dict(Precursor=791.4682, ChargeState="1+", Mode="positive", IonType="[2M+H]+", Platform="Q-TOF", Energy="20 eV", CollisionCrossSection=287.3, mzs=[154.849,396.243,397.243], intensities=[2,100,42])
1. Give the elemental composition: C22H29N5O2
